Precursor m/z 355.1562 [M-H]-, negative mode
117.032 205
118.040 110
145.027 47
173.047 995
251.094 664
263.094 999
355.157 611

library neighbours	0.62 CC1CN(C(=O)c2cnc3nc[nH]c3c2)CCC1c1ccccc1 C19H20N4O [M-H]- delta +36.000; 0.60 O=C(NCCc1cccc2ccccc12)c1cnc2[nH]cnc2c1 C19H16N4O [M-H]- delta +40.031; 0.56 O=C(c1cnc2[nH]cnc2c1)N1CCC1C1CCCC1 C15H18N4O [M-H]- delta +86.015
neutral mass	356.1637
formula	C22H20N4O
fragments	263.094 C15H11N4O-, 251.094 C14H11N4O-, 173.047 C8H5N4O-, 145.027 C7H3N3O-, 118.040 C6H4N3-
neutral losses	C7H8 (toluene) to 263.094
rdbe	15
smiles	O=C(c1cnc2[nH]cnc2c1)N(CCc1ccccc1)Cc1ccccc1
name	N-benzyl-N-(2-phenylethyl)-3H-imidazo[4,5-b]pyridine-6-carboxamide
instrument	Bruker timsTOF Pro 2
collision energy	40 eV
ccs	193.0
